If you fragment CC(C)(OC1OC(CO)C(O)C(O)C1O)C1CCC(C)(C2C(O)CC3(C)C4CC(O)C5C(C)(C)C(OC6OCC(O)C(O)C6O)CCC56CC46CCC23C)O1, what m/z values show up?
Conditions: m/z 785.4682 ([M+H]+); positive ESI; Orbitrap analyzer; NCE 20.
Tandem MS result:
* Peak: 107.0845 / 3
* Peak: 109.1003 / 3
* Peak: 123.1157 / 6
* Peak: 125.0950 / 16
* Peak: 127.1107 / 8
* Peak: 141.1264 / 6
* Peak: 143.1056 / 100
* Peak: 297.2205 / 3
* Peak: 305.1589 / 4
* Peak: 315.2317 / 2
* Peak: 401.3202 / 2
* Peak: 419.3306 / 21
* Peak: 437.3410 / 42
* Peak: 455.3517 / 20
* Peak: 473.3618 / 3
